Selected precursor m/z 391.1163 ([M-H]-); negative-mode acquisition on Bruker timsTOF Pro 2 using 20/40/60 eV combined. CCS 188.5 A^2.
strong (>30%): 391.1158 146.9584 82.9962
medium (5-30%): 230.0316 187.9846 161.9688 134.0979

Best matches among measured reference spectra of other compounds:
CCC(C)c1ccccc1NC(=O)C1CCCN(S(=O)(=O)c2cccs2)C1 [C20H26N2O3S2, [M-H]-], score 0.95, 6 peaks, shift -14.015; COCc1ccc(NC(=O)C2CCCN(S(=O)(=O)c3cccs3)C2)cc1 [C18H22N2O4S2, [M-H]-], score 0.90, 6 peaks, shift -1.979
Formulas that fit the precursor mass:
C19H24N2O3S2 (+1.9 ppm), C24H18F2O3 (+3.0 ppm), C21H23Cl2FN2 (+3.4 ppm), C15H18FN8O2P (-9.8 ppm); 160 CHNOPSFCl formulas within 10 ppm
Predicted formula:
C19H24N2O3S2
Identify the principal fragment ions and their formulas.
230.0316 C9H12NO2S2-; 187.9846 C6H6NO2S2-; 161.9688 C4H4NO2S2-; 146.9584 C4H3O2S2-; 134.0979 C9H12N-; 82.9962 C4H3S-
Structure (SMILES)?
CC(C)c1ccccc1NC(=O)C1CCCN(S(=O)(=O)c2cccs2)C1
